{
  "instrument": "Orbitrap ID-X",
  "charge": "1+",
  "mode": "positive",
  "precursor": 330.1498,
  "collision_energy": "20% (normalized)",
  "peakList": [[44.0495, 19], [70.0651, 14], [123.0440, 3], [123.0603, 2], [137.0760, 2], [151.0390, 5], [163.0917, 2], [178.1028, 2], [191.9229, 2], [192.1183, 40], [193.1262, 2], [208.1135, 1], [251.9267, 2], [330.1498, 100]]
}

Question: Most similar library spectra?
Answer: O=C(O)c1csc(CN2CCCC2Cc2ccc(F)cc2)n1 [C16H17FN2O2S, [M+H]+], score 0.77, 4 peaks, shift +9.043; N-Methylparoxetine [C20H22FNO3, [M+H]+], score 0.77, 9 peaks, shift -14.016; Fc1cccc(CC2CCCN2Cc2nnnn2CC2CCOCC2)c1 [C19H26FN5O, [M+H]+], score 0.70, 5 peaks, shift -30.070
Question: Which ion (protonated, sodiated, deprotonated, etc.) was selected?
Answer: [M+H]+
Question: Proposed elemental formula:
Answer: C19H20FNO3
Question: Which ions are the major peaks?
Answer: 192.1183 C12H15FN+; 151.0390 C8H7O3+; 70.0651 C4H8N+; 44.0495 C2H6N+
Question: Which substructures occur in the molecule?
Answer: secondary amine, benzene ring, piperidine, aryl fluoride
Question: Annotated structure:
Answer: Fc1ccc(C2CCNCC2COc2ccc3c(c2)OCO3)cc1
Question: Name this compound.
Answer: paroxetine
